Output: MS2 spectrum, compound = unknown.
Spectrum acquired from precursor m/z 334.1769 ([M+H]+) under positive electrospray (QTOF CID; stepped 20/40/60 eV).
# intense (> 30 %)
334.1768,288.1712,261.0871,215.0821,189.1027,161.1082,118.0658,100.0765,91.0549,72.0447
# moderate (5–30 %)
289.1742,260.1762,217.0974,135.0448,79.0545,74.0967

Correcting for [M+H]+, the parent compound comes out at 334.1769 - 1.0073 = 333.1696 Da.
Q: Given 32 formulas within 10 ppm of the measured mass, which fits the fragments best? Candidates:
C17H23N3O4 +2.3 ppm, 98%
C11H24N7O3P +5.4 ppm, 98%
C10H20FN9O3 +6.9 ppm, 100%
Candidate C17H23N3O4 preferred (+2.3 ppm, RDBE 8); candidates such as C10H20FN9O3 achieve the same coverage only with more heteroatom kinds.
Reading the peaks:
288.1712 C16H22N3O2+, loss of formic acid (or H2O + CO) (CH2O2)
261.0871 C13H13N2O4+, loss of diethylamine (C4H11N)
215.0821 C12H11N2O2+, loss of C5H13NO2
189.1027 C11H13N2O+, loss of C6H11NO3
161.1082 C10H13N2+, loss of C7H11NO4
118.0658 C8H8N+, loss of C9H16N2O4
100.0765 C5H10NO+, loss of C12H14N2O3
91.0549 C7H7+, loss of C10H17N3O4; benzyl/tropylium
72.0447 C3H6NO+, loss of C14H18N2O3
Matched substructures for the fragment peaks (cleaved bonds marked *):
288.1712 *C(c1ccccc1)N1CCC(NC(=O)N(CC)CC)C1=O
261.0871 *C(=O)NC1CCN(C(C(=O)O)c2ccccc2)C1=O
189.1027 *NC1CCN(C(*)c2ccccc2)C1=O
100.0765 *C(=O)N(CC)CC
Verdict: C1CC(NC(=O)N(CC)CC)C(=O)N1C(C(=O)O)c1ccccc1 (formula C17H23N3O4).
